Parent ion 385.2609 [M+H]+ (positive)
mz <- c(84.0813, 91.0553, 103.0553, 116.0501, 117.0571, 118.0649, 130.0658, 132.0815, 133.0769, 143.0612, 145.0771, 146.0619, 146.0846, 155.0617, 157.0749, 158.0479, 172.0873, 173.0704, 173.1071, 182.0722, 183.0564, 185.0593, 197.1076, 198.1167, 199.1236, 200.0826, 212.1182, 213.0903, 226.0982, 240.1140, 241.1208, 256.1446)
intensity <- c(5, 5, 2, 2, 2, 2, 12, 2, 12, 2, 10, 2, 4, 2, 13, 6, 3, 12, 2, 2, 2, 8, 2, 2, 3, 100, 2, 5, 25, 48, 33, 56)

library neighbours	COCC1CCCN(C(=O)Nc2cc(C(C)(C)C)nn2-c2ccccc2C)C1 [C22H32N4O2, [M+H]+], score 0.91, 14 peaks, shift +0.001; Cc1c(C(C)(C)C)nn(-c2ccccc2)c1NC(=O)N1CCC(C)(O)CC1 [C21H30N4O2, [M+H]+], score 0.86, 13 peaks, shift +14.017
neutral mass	384.2525
candidate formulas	C16H38Cl2N6 (+0.3 ppm), C22H32N4O2 (+2.9 ppm), C14H37ClN8S (-3.7 ppm), C15H29FN10O (+6.9 ppm), C20H31F3N4 (+9.2 ppm); 38 CHNOPSFCl formulas within 10 ppm
formula	C22H32N4O2
fragments	256.1446 C15H18N3O+; 240.1140 C14H14N3O+; 200.0826 C11H10N3O+
smiles	CCOC1CCN(C(=O)Nc2cc(C(C)(C)C)nn2-c2ccccc2C)CC1
instrument	Bruker timsTOF Pro 2
collision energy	60 eV
ccs	204.9
